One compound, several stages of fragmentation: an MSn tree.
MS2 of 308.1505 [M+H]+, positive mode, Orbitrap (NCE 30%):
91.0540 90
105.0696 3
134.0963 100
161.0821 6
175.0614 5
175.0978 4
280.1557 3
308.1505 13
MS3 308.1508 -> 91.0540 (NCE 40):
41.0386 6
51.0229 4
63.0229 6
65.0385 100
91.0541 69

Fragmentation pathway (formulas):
C17H18N5O+ -(C10H11N5O)-> C7H7+
Formula	C17H17N5O
Smiles	O=C1CN(c2nccn3nccc23)CCN1Cc1ccccc1
Name	1-benzyl-4-{pyrazolo[1,5-a]pyrazin-4-yl}piperazin-2-one
